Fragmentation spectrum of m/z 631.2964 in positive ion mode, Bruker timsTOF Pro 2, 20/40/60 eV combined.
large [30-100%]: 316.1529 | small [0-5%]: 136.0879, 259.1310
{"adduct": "[2M+H]+", "formula": "C14H17N7O2", "fragments": "316.1529 C14H18N7O2+; 259.1310 C12H15N6O+; 136.0879 C7H10N3+", "smiles": "Cc1nnc2n1CC(Nc1c(C#N)c(=O)n(C)c(=O)n1C)CC2"}
